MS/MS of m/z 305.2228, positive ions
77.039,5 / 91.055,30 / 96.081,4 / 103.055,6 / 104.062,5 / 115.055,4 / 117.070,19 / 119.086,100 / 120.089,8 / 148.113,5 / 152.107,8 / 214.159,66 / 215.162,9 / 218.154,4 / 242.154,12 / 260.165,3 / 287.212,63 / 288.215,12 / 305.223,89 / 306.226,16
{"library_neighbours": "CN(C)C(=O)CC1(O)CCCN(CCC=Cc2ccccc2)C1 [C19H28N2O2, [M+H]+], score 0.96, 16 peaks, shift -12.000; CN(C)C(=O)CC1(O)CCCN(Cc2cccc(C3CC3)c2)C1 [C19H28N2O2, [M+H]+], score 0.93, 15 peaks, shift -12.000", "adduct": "[M+H]+", "neutral_mass": "304.2151", "candidate_formulas": "C18H28N2O2 (+1.5 ppm), C15H29FN2O3 (-2.3 ppm), C11H25FN8O (+6.5 ppm); 9 CHNOPSFCl formulas within 10 ppm", "formula": "C18H28N2O2", "smiles": "Cc1cccc(CCN2CCCC(O)(CC(=O)N(C)C)C2)c1", "instrument": "Bruker timsTOF Pro 2", "collision_energy": "20/40/60 eV combined", "ccs": "173.1"}
